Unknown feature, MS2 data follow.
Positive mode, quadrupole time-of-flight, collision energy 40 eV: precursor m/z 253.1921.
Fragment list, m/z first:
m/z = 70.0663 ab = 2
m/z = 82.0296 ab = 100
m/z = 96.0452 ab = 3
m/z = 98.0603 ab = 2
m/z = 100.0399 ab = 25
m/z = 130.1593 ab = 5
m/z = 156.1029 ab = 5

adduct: [M+H]+
fragments: 130.1593 C8H20N+, 82.0296 C4H4NO+
formula: C14H24N2O2
smiles: CCCCN(CCCC)C(=O)Cc1cc(C)no1
name: N,N-dibutyl-2-(3-methyl-1,2-oxazol-5-yl)acetamide
